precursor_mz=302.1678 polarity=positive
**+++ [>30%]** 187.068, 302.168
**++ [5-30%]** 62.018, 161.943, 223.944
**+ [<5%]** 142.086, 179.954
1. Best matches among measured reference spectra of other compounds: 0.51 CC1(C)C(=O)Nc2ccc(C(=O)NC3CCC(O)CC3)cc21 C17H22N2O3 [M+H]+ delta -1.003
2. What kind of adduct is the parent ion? [M+H]+
3. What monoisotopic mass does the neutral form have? 301.1602
4. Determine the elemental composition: C14H21F2N3O2
5. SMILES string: Cc1nn(CC(F)F)c(C)c1C(=O)N(C)C1CCCOC1
6. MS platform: Orbitrap ID-X
7. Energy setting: 20% (normalized)
